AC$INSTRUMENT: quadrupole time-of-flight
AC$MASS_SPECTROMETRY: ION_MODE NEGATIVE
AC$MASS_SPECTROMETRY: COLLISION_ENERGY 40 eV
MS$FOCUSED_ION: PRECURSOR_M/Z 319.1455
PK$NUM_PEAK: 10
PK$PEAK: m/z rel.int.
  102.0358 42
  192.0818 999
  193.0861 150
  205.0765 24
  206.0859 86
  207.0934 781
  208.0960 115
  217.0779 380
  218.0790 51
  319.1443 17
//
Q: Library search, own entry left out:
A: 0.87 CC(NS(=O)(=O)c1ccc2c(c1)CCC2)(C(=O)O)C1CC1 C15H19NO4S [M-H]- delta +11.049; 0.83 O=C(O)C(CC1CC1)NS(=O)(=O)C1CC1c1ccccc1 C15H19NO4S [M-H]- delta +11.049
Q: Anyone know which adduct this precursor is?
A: [M-H]-
Q: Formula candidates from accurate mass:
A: C20H20N2O2 (+0.9 ppm), C14H22F2N2O4 (-6.2 ppm), C9H22F2N4O6 (+6.4 ppm); 36 CHNOPSFCl formulas within 10 ppm
Q: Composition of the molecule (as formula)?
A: C20H20N2O2
Q: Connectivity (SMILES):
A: O=C(Nc1c(-c2ccccc2)[nH]c2ccccc12)C(O)C1CCC1
